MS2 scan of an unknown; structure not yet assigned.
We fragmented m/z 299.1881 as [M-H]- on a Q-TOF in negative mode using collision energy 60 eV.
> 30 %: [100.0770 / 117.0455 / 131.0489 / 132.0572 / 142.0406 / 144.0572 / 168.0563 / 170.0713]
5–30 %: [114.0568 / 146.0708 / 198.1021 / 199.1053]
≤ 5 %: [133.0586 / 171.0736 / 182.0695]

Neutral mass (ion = [M-H]-): 299.1881 + 1.0073 = 300.1954 Da.
Tolerance 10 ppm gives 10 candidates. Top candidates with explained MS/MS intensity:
C17H24N4O +1.2 ppm, 96%
C15H29N2O2P -4.3 ppm, 32%
C16H29ClN2O -4.9 ppm, 31%
C10H21FN10 +6.4 ppm, 50%
In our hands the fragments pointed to C17H24N4O: +1.2 ppm, RDBE 8.
Identify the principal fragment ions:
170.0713 C10H8N3-, loss of C7H15NO
168.0563 C10H6N3-, loss of C7H17NO
144.0572 C8H6N3-, loss of C9H17NO
142.0406 C8H4N3-, loss of C9H19NO
132.0572 C7H6N3-, loss of C10H17NO
117.0455 C7H5N2-, loss of C10H18N2O
100.0770 C5H10NO-, loss of C12H13N3
It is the C17H24N4O compound drawn as CC(C)(C)C(=O)NC1CCCN(c2nc3ccccc3[nH]2)C1.
